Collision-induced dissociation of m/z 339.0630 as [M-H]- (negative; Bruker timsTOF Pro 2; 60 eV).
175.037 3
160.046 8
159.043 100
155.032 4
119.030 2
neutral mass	340.0705
candidate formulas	C9H20Cl2F2N4OS (-0.1 ppm), C12H15F3N2O4S (-0.5 ppm), C12H13ClN6O4 (+4.7 ppm); 117 CHNOPSFCl formulas within 10 ppm
formula	C12H15F3N2O4S
fragments	159.043 C8H6F3-
rdbe	5
groups	amide, alcohol, sulfonamide, benzene ring, trifluoromethyl
smiles	CNC(=O)C(CO)NS(=O)(=O)c1ccc(C(F)(F)F)cc1C
